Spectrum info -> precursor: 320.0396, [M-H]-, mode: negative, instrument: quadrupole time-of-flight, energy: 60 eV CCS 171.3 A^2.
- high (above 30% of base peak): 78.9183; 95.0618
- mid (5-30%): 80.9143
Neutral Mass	321.0477
Formula	C14H16BrN3O
Fragments	95.0618 C5H7N2-; 78.9183 Br-
Name	3-bromo-N-[2-(3,5-dimethyl-1H-pyrazol-1-yl)ethyl]benzamide
Smiles	Cc1cc(C)n(CCNC(=O)c2cccc(Br)c2)n1
